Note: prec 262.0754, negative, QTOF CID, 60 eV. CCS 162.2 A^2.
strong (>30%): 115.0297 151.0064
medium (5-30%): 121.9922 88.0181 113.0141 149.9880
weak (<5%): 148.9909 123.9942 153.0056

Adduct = [M-H]-
Neutral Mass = 263.0825
Fragments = 151.0064 C7H4ClN2-; 115.0297 C7H3N2-; 113.0141 C7HN2-
Formula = C13H14ClN3O
Smiles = CCC1(NC(=O)c2n[nH]c3ccc(Cl)cc23)CC1
